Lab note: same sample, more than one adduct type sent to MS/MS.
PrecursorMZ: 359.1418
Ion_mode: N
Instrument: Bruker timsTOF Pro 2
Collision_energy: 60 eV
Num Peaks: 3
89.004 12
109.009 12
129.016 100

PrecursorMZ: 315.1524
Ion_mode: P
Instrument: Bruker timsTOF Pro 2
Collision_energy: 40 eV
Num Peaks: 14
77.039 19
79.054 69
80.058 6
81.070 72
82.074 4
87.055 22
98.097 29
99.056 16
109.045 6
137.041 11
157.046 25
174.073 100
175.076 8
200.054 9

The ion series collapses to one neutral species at 314.1436 from 359.1418 as [M+HCOO]-; 314.1451 from 315.1524 as [M+H]+.
What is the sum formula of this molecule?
C15H20F2N2O3
Can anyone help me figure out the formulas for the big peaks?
from the [M+HCOO]- precursor, 129.016 C6H3F2O-; 109.009 C6H2FO-
Propose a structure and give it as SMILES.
C(CNC(=O)NCCOc1ccc(F)cc1F)C1(O)CCC1
